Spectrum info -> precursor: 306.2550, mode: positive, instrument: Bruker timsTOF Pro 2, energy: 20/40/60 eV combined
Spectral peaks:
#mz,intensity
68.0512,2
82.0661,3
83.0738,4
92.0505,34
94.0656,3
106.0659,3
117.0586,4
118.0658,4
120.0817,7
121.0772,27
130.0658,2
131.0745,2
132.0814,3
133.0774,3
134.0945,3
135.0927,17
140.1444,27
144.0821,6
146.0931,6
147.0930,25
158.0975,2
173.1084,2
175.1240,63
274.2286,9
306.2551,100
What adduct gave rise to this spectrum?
[M+H]+
State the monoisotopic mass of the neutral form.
305.2467
Looking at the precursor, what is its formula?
C18H32N3O+
Major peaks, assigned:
175.1240 C11H15N2+, 121.0772 C7H9N2+, 92.0505 C6H6N+
Deduce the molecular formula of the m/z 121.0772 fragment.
C7H9N2+
Assign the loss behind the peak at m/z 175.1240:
C7H17NO
Neutral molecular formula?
C18H31N3O
Q: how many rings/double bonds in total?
5
Identify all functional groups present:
methoxy, secondary amine, tertiary amine, pyridine, piperidine
Elucidated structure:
CCC(CC)(CNC1CCN(Cc2ccccn2)CC1)OC
Structure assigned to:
N-(2-ethyl-2-methoxybutyl)-1-[(pyridin-2-yl)methyl]piperidin-4-amine
